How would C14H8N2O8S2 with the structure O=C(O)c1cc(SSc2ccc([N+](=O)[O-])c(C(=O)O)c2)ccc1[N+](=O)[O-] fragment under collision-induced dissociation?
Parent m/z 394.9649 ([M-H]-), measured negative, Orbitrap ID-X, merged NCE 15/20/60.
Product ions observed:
  peak_mz 45.9931 rel 51
  peak_mz 56.9801 rel 53
  peak_mz 63.0237 rel 107
  peak_mz 108.0215 rel 55
  peak_mz 110.9909 rel 65
  peak_mz 122.9909 rel 85
  peak_mz 123.9987 rel 59
  peak_mz 138.0196 rel 201
  peak_mz 151.9810 rel 56
  peak_mz 152.9889 rel 296
  peak_mz 153.9967 rel 341
  peak_mz 154.9631 rel 193
  peak_mz 169.9915 rel 72
  peak_mz 259.9839 rel 79
  peak_mz 260.9916 rel 215
  peak_mz 276.9864 rel 93
  peak_mz 306.9843 rel 999
  peak_mz 394.9637 rel 81
